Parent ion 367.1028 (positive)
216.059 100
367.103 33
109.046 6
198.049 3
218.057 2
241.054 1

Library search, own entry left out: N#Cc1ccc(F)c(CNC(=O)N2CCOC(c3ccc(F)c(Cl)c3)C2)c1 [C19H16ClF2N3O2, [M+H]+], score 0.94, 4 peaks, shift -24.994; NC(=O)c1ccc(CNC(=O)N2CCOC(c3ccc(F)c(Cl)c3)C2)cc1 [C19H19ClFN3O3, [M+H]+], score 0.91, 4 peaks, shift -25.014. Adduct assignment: [M+H]+. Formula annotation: C18H17ClF2N2O2. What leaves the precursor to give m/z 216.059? C8H6FNO. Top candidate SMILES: C(NC(=O)N1CCOC(c2ccc(F)c(Cl)c2)C1)c1ccccc1F. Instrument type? Bruker timsTOF Pro 2. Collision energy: 20 eV. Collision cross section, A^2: 183.8.
